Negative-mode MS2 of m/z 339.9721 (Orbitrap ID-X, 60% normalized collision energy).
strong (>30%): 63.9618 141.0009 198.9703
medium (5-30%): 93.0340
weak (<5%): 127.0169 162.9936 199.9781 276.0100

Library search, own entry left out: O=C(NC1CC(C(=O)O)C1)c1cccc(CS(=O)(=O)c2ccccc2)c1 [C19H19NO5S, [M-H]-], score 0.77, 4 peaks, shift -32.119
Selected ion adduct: [M-H]-
What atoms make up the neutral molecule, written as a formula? C13H9Cl2N3O2S
What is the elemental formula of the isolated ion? C13H8Cl2N3O2S-
Which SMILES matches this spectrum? O=S(=O)(Nc1nc2cc(Cl)c(Cl)cc2[nH]1)c1ccccc1
What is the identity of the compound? N-(5,6-dichloro-1H-benzimidazol-2-yl)benzenesulfonamide
